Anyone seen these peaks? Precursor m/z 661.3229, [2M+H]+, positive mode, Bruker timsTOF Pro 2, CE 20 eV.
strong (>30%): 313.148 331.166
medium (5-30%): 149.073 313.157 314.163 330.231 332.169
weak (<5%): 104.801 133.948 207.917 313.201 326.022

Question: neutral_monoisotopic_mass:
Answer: 330.1580
Question: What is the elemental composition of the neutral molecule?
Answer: C18H22N2O4
Question: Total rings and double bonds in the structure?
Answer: 9
Question: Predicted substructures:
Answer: carboxylic acid, amide, methoxy, nitrile, benzene ring
Question: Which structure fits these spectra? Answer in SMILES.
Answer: COc1ccc(C#N)cc1NC(=O)CC1(C(=O)O)CCCCCC1
